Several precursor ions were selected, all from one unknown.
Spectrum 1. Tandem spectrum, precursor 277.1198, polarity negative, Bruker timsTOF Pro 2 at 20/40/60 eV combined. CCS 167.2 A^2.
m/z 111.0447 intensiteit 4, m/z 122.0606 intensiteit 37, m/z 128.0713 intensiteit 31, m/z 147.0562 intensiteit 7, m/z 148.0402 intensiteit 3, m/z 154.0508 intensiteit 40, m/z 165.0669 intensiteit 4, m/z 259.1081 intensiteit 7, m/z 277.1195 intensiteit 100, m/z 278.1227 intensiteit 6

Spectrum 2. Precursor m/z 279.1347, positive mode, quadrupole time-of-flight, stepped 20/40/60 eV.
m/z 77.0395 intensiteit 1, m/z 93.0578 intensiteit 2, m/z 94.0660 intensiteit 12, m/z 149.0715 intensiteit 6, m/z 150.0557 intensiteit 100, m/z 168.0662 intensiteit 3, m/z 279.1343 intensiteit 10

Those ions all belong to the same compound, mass 278.1271 from 277.1198 as [M-H]-; 278.1274 from 279.1347 as [M+H]+.
Composition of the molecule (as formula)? C14H18N2O4
Exercise: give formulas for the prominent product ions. from the [M+H]+ precursor, 150.0557 C8H8NO2+, 149.0715 C8H9N2O+, 94.0660 C6H8N+
What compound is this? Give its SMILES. Cc1cc(C)c(C(=O)NC2CCC(C(=O)O)C2)c(=O)[nH]1
Compound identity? (1S,3R)-3-(4,6-dimethyl-2-oxo-1,2-dihydropyridine-3-amido)cyclopentane-1-carboxylic acid
